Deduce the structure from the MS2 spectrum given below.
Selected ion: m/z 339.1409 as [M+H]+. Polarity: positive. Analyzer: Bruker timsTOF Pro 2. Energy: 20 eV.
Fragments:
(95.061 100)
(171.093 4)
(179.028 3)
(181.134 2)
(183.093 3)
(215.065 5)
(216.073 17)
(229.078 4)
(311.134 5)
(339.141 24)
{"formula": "C14H19FN6OS", "groups": "amide, tertiary amine, pyrrolidine, pyrazole", "smiles": "CN(CC1CC(F)CN1Cc1ccnn1C)C(=O)c1cnns1"}
